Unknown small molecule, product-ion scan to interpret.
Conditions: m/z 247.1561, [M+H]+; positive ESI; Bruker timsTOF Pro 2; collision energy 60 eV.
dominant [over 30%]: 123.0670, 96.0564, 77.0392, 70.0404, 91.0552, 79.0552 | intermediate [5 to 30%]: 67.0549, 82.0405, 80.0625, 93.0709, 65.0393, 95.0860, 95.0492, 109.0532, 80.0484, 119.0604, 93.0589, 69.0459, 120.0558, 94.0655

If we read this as [M+H]+, the neutral should be 247.1561 - 1.0073 = 246.1488 Da.
The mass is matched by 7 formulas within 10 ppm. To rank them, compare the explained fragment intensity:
C13H18N4O +3.1 ppm, 100%
C11H23N2O2P -3.6 ppm, 79%
C10H19FN4O2 -1.5 ppm, 69%
C12H22O5 +8.5 ppm, 56%
C12H23ClN2O -4.3 ppm, 42%
Note: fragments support C13H18N4O best. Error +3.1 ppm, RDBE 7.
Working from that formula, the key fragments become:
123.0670 C5H7N4+, loss of C8H12O
96.0564 C4H6N3+, loss of C9H13NO
91.0552 C7H7+, loss of C6H12N4O
82.0405 C3H4N3+, loss of C10H15NO
80.0625 C6H8+, loss of C7H11N4O
79.0552 C6H7+, loss of C7H12N4O
77.0392 C6H5+, loss of C7H14N4O
70.0404 C2H4N3+, loss of C11H15NO
67.0549 C5H7+, loss of C8H12N4O
This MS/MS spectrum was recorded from O=C(C(C1CC1)C1CC1)N1CCn2ncnc2C1, which has the formula C13H18N4O.
